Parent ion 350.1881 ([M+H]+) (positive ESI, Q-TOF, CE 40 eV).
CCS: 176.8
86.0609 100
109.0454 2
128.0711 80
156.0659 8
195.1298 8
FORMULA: C18H24FN3O3
FRAGMENTS: 195.1298 C11H16FN2+, 156.0659 C7H10NO3+, 128.0711 C6H10NO2+, 86.0609 C4H8NO+
SMILES: CC(=O)N1CCOCC1C(=O)N1CCN(Cc2cccc(F)c2)CC1
